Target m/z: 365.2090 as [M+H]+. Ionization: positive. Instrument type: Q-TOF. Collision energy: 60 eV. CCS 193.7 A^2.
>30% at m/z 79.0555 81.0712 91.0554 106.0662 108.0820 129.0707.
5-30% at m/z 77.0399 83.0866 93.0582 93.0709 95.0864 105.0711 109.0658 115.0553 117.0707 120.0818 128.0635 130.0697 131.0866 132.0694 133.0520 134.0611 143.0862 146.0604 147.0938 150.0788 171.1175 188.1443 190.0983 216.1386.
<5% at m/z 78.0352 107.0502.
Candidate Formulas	C20H24N6O (+1.5 ppm), C20H29FN2OS (+9.0 ppm), C12H25FN8O4 (+9.5 ppm); 43 CHNOPSFCl formulas within 10 ppm
Formula	C20H24N6O
Diagnostic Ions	91.0554 = benzyl/tropylium, 77.0399 = phenyl
Rdbe	12
Smiles	Cn1ncc2c(NCc3cccc(NC(=O)C4CCCCC4)c3)ncnc21
